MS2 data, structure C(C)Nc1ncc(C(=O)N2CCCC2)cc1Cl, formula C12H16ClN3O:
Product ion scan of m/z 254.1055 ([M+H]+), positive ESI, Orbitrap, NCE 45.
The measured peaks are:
254.1057 Th / 16 <C12H17ClN3O+>
226.0744 Th / 17 <C10H13ClN3O+>
185.0478 Th / 57 <C8H10ClN2O+>
183.0321 Th / 54 <C8H8ClN2O+>
157.0163 Th / 100 <C6H6ClN2O+>
155.0007 Th / 40 <C6H4ClN2O+>
139.9899 Th / 6 <C6H3ClNO+>
127.0057 Th / 4 <C5H4ClN2+>
116.0262 Th / 21
111.9949 Th / 4 <C5H3ClN+>
98.0601 Th / 6 <C5H8NO+>
87.9948 Th / 8
70.0651 Th / 35 <C4H8N+>
70.0287 Th / 7 <C3H4NO+>
55.0542 Th / 10 <C4H7+>
44.0495 Th / 5 <C2H6N+>
